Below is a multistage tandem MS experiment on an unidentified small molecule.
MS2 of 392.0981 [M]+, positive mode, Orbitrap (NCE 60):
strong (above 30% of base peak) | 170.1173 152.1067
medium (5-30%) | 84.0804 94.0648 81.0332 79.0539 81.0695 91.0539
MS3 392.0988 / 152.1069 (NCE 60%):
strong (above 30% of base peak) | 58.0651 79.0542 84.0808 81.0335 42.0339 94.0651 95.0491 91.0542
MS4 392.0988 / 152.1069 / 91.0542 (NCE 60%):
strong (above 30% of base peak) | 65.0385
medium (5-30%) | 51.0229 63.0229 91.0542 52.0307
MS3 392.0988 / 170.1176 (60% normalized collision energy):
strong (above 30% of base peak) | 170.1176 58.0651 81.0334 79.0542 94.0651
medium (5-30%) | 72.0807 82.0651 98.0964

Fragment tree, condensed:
C19H22NO4S2+, minus C10H8O3S2 gives C9H14NO+, minus C2H7NO gives C7H7+
C19H22NO4S2+, minus C10H6O2S2 gives C9H16NO2+
Question: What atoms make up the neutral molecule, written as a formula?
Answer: C19H22NO4S2+
Question: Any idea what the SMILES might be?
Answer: C[N+]1(C)C2CC(OC(=O)C(O)(c3cccs3)c3cccs3)CC1C1OC12
Question: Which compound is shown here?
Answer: Tiotropium
